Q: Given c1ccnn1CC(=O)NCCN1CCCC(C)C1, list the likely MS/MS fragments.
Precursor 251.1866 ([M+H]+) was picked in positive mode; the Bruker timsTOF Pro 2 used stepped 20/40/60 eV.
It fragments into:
strong (>30%): 81.0447 152.0825 251.1874
medium (5-30%): 72.0445 100.1123 126.1281
weak (<5%): 108.0559 183.1495
